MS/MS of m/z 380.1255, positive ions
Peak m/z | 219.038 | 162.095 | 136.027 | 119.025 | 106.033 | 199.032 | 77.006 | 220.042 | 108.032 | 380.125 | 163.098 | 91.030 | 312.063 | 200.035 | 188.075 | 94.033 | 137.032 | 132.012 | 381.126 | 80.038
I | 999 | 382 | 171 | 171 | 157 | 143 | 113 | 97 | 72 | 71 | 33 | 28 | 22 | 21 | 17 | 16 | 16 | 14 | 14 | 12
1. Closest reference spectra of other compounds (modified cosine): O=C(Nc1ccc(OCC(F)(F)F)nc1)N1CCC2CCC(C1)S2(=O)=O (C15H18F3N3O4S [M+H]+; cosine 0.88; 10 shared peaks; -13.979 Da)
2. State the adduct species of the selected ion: [M+H]+
3. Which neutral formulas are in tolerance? C15H20F3N3O3S (+1.3 ppm), C10H27ClN5O4PS (-7.3 ppm), C13H19F6N3OS (+7.7 ppm), C15H26NO6PS (-9.6 ppm), C9H18F4N7O3P (+9.9 ppm); 125 CHNOPSFCl formulas within 10 ppm
4. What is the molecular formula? C15H20F3N3O3S
5. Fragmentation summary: 219.038 C8H6F3N2O2+; 162.095 C7H16NOS+; 136.027 C6H4N2O2+; 106.033 C3H8NOS+; 77.006 C2H5OS+
6. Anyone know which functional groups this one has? urea; pyridine; trifluoromethyl
7. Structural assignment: CC1(C)CCN(C(=O)Nc2ccc(OCC(F)(F)F)nc2)CCS1=O
8. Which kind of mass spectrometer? Bruker timsTOF Pro 2
9. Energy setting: 20/40/60 eV combined
10. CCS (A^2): 186.4
